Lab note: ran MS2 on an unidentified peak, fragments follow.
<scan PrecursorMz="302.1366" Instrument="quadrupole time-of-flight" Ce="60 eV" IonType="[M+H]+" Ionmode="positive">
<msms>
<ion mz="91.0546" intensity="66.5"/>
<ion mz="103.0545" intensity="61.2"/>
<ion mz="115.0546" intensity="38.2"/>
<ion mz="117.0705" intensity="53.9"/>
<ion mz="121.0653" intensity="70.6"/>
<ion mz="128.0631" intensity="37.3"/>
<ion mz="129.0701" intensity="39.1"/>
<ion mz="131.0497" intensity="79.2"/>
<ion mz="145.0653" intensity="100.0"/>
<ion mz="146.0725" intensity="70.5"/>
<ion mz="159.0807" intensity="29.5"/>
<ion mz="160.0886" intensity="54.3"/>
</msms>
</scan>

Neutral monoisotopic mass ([M+H]+): 302.1366 - 1.0073 = 301.1293 Da
formula_candidates=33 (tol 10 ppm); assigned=C15H18F3NO2; error=+1.2 ppm; rdbe=6
My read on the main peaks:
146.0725 C10H10O+, loss of C5H9F3NO
145.0653 C10H9O+, loss of C5H10F3NO
131.0497 C9H7O+, loss of C6H12F3NO
121.0653 C8H9O+, loss of C7H10F3NO
91.0546 C7H7+, loss of C8H12F3NO2; benzyl/tropylium
Fragments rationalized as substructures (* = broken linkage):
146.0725 *Oc1ccc2c(c1)CCCC2*
145.0653 *Oc1ccc2c(c1)CCCC2*
131.0497 *CCc1cc(OC)ccc1*
121.0653 *Cc1cc(OC)ccc1*
The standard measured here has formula C15H18F3NO2 and structure COc1ccc2c(c1)CCCC2CNC(=O)CC(F)(F)F.
